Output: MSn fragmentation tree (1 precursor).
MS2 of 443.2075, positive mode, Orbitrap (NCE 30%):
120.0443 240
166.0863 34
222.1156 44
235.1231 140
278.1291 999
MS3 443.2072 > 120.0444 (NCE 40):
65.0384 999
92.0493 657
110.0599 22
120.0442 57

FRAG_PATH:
C26H27N4O3+ -(C19H21N3O2)-> C7H6NO+
Precursor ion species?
[M+H]+
Neutral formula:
C26H26N4O3
Tentative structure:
CCOC(=O)c1ccccc1NC(=O)NCC(c1cccnc1)c1cn(C)c2ccccc12
What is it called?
ETHYL 2-({[2-(1-METHYL-1H-INDOL-3-YL)-2-(PYRIDIN-3-YL)ETHYL]CARBAMOYL}AMINO)BENZOATE
